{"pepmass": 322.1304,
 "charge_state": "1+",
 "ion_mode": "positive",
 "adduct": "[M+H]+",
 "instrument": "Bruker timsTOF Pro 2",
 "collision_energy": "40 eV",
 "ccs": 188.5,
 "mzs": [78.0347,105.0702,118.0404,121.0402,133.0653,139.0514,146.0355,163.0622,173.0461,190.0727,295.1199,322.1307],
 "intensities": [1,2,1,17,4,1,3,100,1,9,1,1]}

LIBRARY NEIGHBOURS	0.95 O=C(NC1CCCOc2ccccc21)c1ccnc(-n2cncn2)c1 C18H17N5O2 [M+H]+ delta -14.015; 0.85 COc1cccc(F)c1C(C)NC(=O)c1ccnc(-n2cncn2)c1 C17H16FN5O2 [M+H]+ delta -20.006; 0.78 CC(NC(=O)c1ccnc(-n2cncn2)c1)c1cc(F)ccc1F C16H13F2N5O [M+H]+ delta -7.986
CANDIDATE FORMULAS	C11H20ClF4N3O (+0.1 ppm), C17H15N5O2 (+1.7 ppm), C8H22F2N5O2PS (+9.8 ppm); 46 CHNOPSFCl formulas within 10 ppm
FORMULA	C17H15N5O2
GROUPS	amide, benzene ring, pyridine
SMILES	O=C(NC1CCOc2ccccc21)c1ccnc(-n2cncn2)c1
